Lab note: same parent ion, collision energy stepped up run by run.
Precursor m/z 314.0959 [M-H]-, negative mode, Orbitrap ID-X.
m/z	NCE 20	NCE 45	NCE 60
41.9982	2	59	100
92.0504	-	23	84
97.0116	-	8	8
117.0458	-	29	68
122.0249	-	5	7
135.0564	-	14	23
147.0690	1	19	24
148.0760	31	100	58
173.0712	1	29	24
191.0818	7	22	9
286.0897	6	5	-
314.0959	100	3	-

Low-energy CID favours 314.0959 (C16H16N3O2S-), whereas high-energy CID favours 41.9982 (CNO-).
Fragments	191.0818 C10H11N2O2-; 173.0712 C10H9N2O-; 148.0760 C9H10NO-; 147.0690 C9H9NO-; 135.0564 C7H7N2O-; 117.0458 C7H5N2-; 92.0504 C6H6N-; 41.9982 CNO-
Formula	C16H17N3O2S
Smiles	c1csc(C=NNC(=O)c2ccc(NC(=O)CC)cc2)c1C
Name	N-[4-({2-[(3-methyl-2-thienyl)methylene]hydrazino}carbonyl)phenyl]propanamide
